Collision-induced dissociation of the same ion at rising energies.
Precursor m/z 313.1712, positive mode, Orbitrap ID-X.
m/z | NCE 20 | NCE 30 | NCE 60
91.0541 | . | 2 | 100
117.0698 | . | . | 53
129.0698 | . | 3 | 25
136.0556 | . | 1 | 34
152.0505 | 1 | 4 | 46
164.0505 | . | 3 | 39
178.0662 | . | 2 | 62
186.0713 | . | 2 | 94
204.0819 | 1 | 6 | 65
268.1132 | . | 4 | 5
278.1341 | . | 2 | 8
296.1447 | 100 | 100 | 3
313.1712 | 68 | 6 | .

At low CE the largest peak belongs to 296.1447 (C19H19FNO+); by high CE, 91.0541 (C7H7+) is largest.
What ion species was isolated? [M+H]+
MolecularFormula: C19H21FN2O
SMILES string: O=C(N)c1c(F)cccc1N1CCC(Cc2ccccc2)CC1
